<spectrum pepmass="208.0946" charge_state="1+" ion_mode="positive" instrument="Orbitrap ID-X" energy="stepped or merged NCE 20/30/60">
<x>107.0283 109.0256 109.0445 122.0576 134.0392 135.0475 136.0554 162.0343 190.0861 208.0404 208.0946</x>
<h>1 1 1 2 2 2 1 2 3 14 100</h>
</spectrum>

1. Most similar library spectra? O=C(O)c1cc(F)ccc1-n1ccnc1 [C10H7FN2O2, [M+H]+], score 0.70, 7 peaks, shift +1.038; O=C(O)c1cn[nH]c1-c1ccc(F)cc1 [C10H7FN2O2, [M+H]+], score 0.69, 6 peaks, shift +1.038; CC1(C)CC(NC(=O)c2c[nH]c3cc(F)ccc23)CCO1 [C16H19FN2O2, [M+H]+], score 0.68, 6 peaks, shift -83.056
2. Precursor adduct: [M+Na]+
3. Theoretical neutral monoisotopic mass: 185.1052
4. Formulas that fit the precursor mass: C9H15NO3 (+1.0 ppm)
5. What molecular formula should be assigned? C9H15NO3
6. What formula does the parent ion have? C9H15NNaO3+
7. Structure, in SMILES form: CC(CC(=O)O)N1CCCCC1=O
8. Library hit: 3-(2-oxopiperidin-1-yl)butanoic acid
